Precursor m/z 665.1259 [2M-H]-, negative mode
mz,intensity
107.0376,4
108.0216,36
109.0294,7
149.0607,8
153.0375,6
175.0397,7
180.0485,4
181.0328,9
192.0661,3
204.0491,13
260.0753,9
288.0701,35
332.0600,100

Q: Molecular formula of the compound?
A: C16H15NO5S
Q: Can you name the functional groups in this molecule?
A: carboxylic acid; amide; benzene ring; thiophene
Q: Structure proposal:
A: CC1Oc2ccccc2OC1C(=O)NCc1ccc(C(=O)O)s1
Q: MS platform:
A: Bruker timsTOF Pro 2
Q: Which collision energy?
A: stepped 20/40/60 eV
Q: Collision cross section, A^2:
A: 245.0
